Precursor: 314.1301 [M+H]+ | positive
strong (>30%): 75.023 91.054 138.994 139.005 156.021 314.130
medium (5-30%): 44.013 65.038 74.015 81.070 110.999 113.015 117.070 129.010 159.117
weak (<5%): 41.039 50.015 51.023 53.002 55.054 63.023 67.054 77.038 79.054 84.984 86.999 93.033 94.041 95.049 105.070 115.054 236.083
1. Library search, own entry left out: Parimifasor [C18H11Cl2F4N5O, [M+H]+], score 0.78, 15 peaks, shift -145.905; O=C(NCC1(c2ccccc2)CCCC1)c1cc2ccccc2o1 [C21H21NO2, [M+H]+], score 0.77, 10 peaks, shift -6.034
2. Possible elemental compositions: C11H24ClN3O3S (+0.4 ppm), C19H20ClNO (-1.7 ppm), C9H20FN5O4S (+2.6 ppm), C12H17ClFN7 (+3.3 ppm); 19 CHNOPSFCl formulas within 5 ppm
3. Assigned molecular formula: C19H20ClNO
4. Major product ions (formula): 156.021 C7H7ClNO+, 138.994 C7H4ClO+, 91.054 C7H7+, 75.023 C6H3+, 65.038 C5H5+
5. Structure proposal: O=C(NCC1(c2ccccc2)CCCC1)c1ccc(Cl)cc1
6. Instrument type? Orbitrap ID-X, MSn scans merged into one pseudo-MS2
7. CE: merged NCE 20/30/40/60
